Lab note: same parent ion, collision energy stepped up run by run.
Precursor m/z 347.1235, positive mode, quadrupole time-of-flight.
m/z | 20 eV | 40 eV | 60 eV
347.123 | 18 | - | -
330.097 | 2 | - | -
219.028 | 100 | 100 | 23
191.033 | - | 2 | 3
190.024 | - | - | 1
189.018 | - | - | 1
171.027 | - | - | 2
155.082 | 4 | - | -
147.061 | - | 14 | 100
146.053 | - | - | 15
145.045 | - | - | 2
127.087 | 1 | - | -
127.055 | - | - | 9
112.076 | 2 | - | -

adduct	[M+H]+
fragments	219.028 C12H8FOS+
formula	C18H19FN2O2S
smiles	Cc1cc(C(=O)N2CCC(C(N)=O)CC2)sc1-c1ccc(F)cc1
